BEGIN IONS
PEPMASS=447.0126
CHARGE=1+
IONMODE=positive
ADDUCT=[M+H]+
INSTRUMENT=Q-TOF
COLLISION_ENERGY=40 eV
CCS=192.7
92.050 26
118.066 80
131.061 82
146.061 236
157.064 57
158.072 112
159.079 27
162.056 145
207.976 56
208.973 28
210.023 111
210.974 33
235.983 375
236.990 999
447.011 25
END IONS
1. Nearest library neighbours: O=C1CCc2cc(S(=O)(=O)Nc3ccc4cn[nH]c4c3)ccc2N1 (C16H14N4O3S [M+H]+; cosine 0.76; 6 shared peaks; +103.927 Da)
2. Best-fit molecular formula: C18H15BrN4O3S
3. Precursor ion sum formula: C18H16BrN4O3S+
4. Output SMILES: O=C1CCc2cc(S(=O)(=O)Nc3c(Br)cnn3-c3ccccc3)ccc2N1
5. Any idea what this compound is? N-(4-bromo-1-phenyl-1H-pyrazol-5-yl)-2-oxo-1,2,3,4-tetrahydroquinoline-6-sulfonamide
